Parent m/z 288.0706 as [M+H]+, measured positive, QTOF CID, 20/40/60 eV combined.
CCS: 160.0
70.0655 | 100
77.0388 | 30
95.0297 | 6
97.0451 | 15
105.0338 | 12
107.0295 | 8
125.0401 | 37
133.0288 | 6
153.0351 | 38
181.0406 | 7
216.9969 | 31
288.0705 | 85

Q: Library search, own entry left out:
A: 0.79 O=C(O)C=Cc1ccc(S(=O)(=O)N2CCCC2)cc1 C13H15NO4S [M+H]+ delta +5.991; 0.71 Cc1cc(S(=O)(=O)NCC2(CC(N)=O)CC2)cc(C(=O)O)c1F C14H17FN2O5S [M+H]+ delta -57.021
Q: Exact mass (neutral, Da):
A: 287.0628
Q: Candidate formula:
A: C12H14FNO4S
Q: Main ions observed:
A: 216.9969 C8H6FO4S+; 153.0351 C8H6FO2+; 125.0401 C7H6FO+; 77.0388 C6H5+; 70.0655 C4H8N+
Q: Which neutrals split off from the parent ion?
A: C4H9N (pyrrolidine) to 216.9969
Q: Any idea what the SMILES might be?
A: Cc1cc(F)c(C(=O)O)cc1S(=O)(=O)N1CCCC1
